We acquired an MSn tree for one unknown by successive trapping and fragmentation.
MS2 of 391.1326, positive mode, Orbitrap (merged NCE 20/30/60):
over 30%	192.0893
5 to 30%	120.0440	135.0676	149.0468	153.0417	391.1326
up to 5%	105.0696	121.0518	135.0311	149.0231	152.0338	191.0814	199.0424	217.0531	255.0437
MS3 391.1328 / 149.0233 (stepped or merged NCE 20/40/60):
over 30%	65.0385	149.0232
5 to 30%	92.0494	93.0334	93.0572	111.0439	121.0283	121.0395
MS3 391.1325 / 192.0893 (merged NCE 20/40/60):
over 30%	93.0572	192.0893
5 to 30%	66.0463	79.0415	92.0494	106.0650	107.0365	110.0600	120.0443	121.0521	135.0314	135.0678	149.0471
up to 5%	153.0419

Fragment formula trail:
C19H23N2O5S+, minus C9H11O3S gives C10H12N2O2+
adduct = [M+H]+
formula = C19H22N2O5S
smiles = COc1cc(C)c(C)cc1S(=O)(=O)Nc1ccc2c(c1)C(=O)N(C)CCO2
